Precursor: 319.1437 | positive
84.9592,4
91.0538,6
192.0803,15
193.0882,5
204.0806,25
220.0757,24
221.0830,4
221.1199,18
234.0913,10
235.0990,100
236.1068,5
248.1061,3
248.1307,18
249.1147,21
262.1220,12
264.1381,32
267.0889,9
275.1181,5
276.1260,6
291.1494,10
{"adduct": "[M+H]+", "candidate_formulas": "C20H18N2O2 (-1.3 ppm), C12H20ClFN6O (-2.2 ppm), C13H18N8S (-3.4 ppm); 21 CHNOPSFCl formulas within 5 ppm", "formula": "C20H18N2O2", "fragments": "235.0990 C16H13NO+, 220.0757 C15H10NO+, 204.0806 C15H10N+", "smiles": "n1c(-c2cccc(OC)c2)cc(C(=O)NC2CC2)c2ccccc12", "instrument": "Orbitrap ID-X", "collision_energy": "60% (normalized)"}
